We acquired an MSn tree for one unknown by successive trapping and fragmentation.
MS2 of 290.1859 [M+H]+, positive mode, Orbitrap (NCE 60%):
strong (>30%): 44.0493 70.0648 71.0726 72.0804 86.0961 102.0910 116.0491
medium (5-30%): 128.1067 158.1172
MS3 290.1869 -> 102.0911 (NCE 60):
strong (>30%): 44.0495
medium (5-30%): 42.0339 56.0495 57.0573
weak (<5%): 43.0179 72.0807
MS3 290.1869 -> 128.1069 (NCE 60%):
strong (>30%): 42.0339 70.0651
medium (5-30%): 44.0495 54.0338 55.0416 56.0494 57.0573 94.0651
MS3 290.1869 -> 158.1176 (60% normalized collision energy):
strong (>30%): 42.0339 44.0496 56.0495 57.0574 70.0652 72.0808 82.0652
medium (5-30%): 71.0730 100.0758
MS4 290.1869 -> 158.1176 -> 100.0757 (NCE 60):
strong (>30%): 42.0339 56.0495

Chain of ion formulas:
C16H24N3O2+ -(C11H12N2O)-> C5H12NO+
C16H24N3O2+ -(C9H10N2O)-> C7H14NO+
C16H24N3O2+ -(C8H8N2)-> C8H16NO2+ -(C3H6O)-> C5H10NO+
Q: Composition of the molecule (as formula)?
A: C16H23N3O2
Q: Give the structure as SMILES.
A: c1cc(CNCC2(CO)COCC(C)N2C)ccc1C#N
